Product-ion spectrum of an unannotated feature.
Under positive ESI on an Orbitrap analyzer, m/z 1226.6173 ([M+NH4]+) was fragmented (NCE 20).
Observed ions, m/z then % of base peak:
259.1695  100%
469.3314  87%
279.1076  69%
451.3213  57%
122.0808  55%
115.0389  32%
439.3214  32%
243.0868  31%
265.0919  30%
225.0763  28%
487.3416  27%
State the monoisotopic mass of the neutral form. 1208.5826. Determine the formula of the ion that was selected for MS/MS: C57H96NO27+. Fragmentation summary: 279.1076 C11H19O8+; 265.0919 C10H17O8+; 243.0868 C11H15O6+; 115.0389 C5H7O3+. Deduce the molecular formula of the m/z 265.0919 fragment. C10H17O8+. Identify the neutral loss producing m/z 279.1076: C46H77NO19. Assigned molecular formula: C57H92O27. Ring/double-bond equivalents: 12. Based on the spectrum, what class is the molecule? Terpene glycosides. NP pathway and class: Terpenoids / Triterpenoids. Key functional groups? ester, alcohol, glycoside. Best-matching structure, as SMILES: CC1OC(OC2C(OC(=O)C34CCC(C)(C)CC3C3=CCC5C6(C)CC(O)C(OC7OC(CO)C(O)C(O)C7O)C(C)(CO)C6C(O)CC5(C)C3(C)CC4)OCC(O)C2O)C(O)C(O)C1OC1OCC(O)C(OC2OCC(O)(CO)C2O)C1O. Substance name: Butyroside A. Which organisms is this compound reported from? Diploknema butyracea, Argania spinosa.
